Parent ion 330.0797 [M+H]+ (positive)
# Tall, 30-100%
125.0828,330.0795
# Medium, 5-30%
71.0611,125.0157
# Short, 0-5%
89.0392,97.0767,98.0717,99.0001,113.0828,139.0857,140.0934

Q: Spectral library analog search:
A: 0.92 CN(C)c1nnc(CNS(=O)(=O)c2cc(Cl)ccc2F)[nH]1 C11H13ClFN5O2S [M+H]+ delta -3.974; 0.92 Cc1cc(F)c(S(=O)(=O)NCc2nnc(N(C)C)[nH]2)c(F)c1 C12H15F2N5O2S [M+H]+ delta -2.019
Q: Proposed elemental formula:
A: C12H16ClN5O2S
Q: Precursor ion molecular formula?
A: C12H17ClN5O2S+
Q: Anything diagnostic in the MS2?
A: 125.0157 = chlorobenzyl
Q: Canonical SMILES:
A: Cc1ccc(S(=O)(=O)NCc2nnc(N(C)C)[nH]2)cc1Cl
Q: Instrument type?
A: Bruker timsTOF Pro 2
Q: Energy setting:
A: stepped 20/40/60 eV
Q: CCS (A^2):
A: 178.1
